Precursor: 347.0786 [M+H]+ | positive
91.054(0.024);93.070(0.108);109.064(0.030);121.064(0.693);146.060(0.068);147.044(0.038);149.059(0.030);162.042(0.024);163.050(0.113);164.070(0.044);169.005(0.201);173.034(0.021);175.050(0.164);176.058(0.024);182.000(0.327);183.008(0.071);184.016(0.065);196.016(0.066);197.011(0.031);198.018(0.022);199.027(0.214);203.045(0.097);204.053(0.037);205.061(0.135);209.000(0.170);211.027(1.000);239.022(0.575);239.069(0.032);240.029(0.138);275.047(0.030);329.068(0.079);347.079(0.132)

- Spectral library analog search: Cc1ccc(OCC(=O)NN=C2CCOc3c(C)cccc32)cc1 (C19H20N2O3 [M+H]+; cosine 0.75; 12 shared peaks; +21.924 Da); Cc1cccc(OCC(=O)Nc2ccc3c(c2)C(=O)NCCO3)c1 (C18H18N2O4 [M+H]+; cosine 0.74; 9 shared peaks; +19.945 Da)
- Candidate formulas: C9H19ClN4O6S (-0.2 ppm), C9H16ClF5N2O4 (-1.6 ppm), C17H15ClN2O4 (-2.1 ppm), C8H17ClFN6O4P (-2.4 ppm), C17H21Cl2FS (-3.4 ppm); 54 CHNOPSFCl formulas within 5 ppm
- Give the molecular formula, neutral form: C17H15ClN2O4
- What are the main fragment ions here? 239.022 C10H8ClN2O3+, 211.027 C9H8ClN2O2+, 199.027 C8H8ClN2O2+, 182.000 C8H5ClNO2+, 121.064 C8H9O+
- Any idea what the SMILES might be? Cc1ccc(OCC(=O)NN=Cc2cc3c(cc2Cl)OCO3)cc1
- MS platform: Orbitrap ID-X
- Energy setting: 30% (normalized)
